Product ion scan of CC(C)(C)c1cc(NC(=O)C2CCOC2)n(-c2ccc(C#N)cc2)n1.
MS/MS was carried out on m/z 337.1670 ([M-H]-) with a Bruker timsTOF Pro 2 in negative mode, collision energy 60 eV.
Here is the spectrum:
117.0460 / 230 "C7H5N2-"; 118.0300 / 1000; 132.0566 / 175 "C7H6N3-"; 166.0411 / 300 "C10H4N3-"; 217.0518 / 582 "C13H5N4-"; 223.0980 / 258 "C13H11N4-"; 258.0913 / 306; 321.1352 / 502 "C18H17N4O2-"
